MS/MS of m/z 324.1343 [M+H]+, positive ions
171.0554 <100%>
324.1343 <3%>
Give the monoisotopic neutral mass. 323.1270. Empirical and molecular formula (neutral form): C18H17N3O3. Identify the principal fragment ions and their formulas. 171.0554 C10H7N2O+. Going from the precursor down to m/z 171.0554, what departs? C8H11NO2. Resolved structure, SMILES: COc1ccc(NC(=O)c2ccc(-n3cccn3)cc2)c(OC)c1. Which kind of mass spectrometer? Orbitrap ID-X. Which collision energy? NCE 20.
